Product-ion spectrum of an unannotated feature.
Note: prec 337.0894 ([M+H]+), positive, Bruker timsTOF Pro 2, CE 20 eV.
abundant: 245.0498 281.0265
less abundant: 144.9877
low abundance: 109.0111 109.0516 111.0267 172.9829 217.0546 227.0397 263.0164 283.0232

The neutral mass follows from [M+H]+ as 337.0894 - 1.0073 = 336.0821 Da.
Formula: C15H17ClN4OS, +2.9 ppm, RDBE 9 (one of 99 candidates at 10 ppm).
Going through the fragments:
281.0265 C11H10ClN4OS+, loss of butene (C4H8)
245.0498 C11H9N4OS+, loss of C4H9Cl
217.0546 C10H9N4S+, loss of C5H9ClO
144.9877 C6H6ClS+, loss of C9H12N4O
109.0516 C4H5N4+, loss of C11H13ClOS
Substructures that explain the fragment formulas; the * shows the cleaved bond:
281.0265 *n1cc(C#N)c(NC(=O)C(C)c2ccc(Cl)s2)n1
245.0498 *c1ccc(C(C)C(=O)Nc2nn(*)cc2C#N)s1
144.9877 *C(C)c1ccc(Cl)s1
109.0516 *Nc1nn(*)cc1C#N
Note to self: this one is CC(C(=O)Nc1nn(C(C)(C)C)cc1C#N)c1ccc(Cl)s1, C15H17ClN4OS.
